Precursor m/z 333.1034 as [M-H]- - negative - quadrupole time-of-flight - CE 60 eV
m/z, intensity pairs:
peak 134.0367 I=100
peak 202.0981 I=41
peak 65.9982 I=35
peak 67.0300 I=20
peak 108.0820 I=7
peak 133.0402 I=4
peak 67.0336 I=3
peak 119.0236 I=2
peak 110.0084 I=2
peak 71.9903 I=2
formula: C15H18N4O3S
groups: carboxylic acid; amide; pyrazole; thiazole
smiles: O=C(O)c1csc(CCNC(=O)c2ccnn2C2CCCC2)n1
